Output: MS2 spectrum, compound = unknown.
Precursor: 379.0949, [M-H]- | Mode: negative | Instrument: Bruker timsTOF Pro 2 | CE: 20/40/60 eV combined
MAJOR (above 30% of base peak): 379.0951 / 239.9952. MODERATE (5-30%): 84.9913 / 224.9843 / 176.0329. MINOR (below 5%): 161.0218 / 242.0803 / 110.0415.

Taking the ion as [M-H]-, the neutral mass is 379.0949 + 1.0073 = 380.1022 Da.
Accurate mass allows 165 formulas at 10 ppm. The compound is C15H19F3N2O4S (+1.1 ppm, 6 rings plus double bonds).
Fragment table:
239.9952 C7H5F3NO3S-, loss of C8H13NO
224.9843 C7H4F3O3S-, loss of C8H14N2O
161.0218 C7H4F3O-, loss of C8H14N2O3S
84.9913 CF3O-, loss of C14H18N2O3S
The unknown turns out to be N-ethyl-1-[4-(trifluoromethoxy)benzenesulfonamido]cyclopentane-1-carboxamide; its formula is C15H19F3N2O4S and its SMILES is CCNC(=O)C1(NS(=O)(=O)c2ccc(OC(F)(F)F)cc2)CCCC1.
